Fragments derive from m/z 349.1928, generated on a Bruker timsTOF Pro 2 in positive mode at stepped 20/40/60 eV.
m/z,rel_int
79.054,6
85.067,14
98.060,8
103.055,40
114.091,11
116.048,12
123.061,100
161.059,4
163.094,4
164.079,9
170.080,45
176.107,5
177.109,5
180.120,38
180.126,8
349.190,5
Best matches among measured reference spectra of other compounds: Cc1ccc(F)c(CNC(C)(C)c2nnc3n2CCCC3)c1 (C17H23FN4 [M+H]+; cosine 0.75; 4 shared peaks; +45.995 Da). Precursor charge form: [M+H]+. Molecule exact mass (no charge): 348.1849. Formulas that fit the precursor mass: C14H28F4N2OS (-0.9 ppm), C19H25FN2O3 (+1.7 ppm), C14H29ClN6S (-2.2 ppm); 41 CHNOPSFCl formulas within 10 ppm. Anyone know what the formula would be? C19H25FN2O3. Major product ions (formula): 180.120 C11H15FN+, 170.080 C8H12NO3+, 123.061 C8H8F+, 116.048 C8H6N+, 114.091 C6H12NO+, 103.055 C8H7+, 98.060 C5H8NO+, 85.067 C5H9O+. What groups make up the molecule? amide, lactam, alcohol, benzene ring, aryl fluoride. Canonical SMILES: O=C1C(O)CCCCN1CC(=O)N(CCc1cccc(F)c1)C1CC1. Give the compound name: N-cyclopropyl-N-[2-(3-fluorophenyl)ethyl]-2-(3-hydroxy-2-oxoazepan-1-yl)acetamide.
